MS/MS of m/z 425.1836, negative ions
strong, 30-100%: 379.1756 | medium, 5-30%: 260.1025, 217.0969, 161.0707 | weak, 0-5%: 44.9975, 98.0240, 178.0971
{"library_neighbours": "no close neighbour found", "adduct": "[M+HCOO]-", "candidate_formulas": "C18H33FO3S2 (-0.3 ppm), C21H24N4O3 (+1.5 ppm), C18H28ClF3N2O (+3.1 ppm), C15H26F2N4O5 (-4.5 ppm), C20H28O7 (+5.0 ppm); 36 CHNOPSFCl formulas within 5 ppm", "formula": "C21H24N4O3", "smiles": "C1C(=O)N(Cc2ccccc2)CC1C(=O)NCCC(=O)NCc1cccnc1", "instrument": "Orbitrap ID-X", "collision_energy": "NCE 20%"}
